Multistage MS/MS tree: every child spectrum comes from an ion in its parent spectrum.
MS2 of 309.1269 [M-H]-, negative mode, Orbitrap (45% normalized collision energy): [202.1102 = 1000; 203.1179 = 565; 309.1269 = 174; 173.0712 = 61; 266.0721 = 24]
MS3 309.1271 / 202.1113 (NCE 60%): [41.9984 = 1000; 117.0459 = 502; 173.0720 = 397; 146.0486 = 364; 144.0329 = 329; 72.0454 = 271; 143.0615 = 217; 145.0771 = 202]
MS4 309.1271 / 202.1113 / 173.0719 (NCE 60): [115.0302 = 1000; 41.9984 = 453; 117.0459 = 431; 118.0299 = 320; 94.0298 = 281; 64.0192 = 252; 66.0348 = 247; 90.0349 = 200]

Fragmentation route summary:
C15H21N2O3S-, minus C3H7O2S gives C12H14N2O-, minus C2H5 gives C10H9N2O-
Candidate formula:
C15H22N2O3S
Please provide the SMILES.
CCC(=O)N1CCCc2cc(NS(=O)(=O)C(C)C)ccc21
